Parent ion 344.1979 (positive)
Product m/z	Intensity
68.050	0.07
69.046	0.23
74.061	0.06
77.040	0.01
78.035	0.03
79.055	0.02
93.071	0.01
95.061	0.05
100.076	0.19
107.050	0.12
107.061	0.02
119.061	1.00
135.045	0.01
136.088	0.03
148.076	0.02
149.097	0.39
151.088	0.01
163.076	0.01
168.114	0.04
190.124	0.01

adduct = [M+H]+
formula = C19H25N3O3
precursor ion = C19H26N3O3+
fragments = 149.097 C10H13O+, 119.061 C7H7N2+, 107.050 C7H7O+, 100.076 C5H10NO+, 95.061 C5H7N2+, 74.061 C3H8NO+, 69.046 C3H5N2+, 68.050 C4H6N+
smiles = CCCOc1cccc(CC(=O)N2CC(OC)CC2c2ncc[nH]2)c1
instrument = Bruker timsTOF Pro 2
collision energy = 40 eV
ccs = 186.0
